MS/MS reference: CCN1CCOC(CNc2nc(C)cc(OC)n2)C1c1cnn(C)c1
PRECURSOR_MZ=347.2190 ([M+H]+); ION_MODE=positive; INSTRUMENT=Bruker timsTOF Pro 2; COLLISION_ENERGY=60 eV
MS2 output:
Peak      mz        INTENSITY assignment
=======================================
1         69.045    70        C3H5N2+
2         83.025    197
3         93.045    103       C5H5N2+
4         95.061    206       C5H7N2+
5         96.044    190
6         109.041   49        C5H5N2O+
7         109.077   49        C6H9N2+
8         120.056   46        C6H6N3+
9         123.056   999       C6H7N2O+
10        125.072   163       C6H9N2O+
11        136.086   39        C7H10N3+
12        152.082   824       C7H10N3O+
